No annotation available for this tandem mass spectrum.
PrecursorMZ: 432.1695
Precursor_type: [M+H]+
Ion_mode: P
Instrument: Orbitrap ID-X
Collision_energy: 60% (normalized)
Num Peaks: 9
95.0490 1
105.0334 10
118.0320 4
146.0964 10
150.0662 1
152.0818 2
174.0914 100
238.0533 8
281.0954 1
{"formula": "C20H25N5O4S", "smiles": "c1(S(=O)(=O)N2CCCC2)ccc(C(=O)N2CCN(c3ccc(OC)nn3)CC2)cc1"}
